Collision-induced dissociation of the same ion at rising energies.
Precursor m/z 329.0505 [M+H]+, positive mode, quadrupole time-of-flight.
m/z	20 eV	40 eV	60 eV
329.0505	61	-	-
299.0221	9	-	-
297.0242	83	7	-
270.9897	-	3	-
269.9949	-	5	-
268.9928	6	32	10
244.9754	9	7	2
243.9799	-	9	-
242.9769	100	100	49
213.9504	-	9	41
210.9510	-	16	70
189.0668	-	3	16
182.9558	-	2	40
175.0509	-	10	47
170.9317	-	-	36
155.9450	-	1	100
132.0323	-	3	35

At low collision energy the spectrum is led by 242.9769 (C8H8BrN2O2+); at high energy, 155.9450 (C5H3BrN+) takes over.
Q: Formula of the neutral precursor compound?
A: C13H17BrN2O3
Q: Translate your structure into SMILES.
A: C1CC(OC)CCN1c1nccc(C(=O)OC)c1Br
Q: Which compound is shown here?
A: methyl 3-bromo-2-(4-methoxypiperidin-1-yl)pyridine-4-carboxylate
